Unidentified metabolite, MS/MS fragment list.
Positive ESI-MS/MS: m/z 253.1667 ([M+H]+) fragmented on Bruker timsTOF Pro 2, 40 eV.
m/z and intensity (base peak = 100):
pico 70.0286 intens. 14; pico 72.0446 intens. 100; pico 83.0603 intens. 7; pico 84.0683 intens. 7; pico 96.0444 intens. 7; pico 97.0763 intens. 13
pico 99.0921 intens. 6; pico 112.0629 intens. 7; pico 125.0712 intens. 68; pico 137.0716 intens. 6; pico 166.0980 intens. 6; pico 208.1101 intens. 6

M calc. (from [M+H]+): 253.1667 - 1.0073 = 252.1594 Da
There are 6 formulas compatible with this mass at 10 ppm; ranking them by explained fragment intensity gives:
C12H20N4O2 +3.2 ppm, 100%
C7H21ClN8 +6.6 ppm, 53%
C10H25N2O3P -3.4 ppm, 51%
C9H21FN4O3 -1.4 ppm, 48%
Formula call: C12H20N4O2 | +3.2 ppm | RDBE 5
Subformula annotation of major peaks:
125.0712 C6H9N2O+, loss of C6H12N2O
97.0763 C5H9N2+, loss of C7H12N2O2
83.0603 C4H7N2+, loss of C8H14N2O2
72.0446 C3H6NO+, loss of C9H15N3O
70.0286 C3H4NO+, loss of C9H17N3O
The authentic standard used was N,N-dimethyl-4-[(5-methyl-1,2-oxazol-3-yl)methyl]piperazine-1-carboxamide, C12H20N4O2, SMILES Cc1cc(CN2CCN(C(=O)N(C)C)CC2)no1.
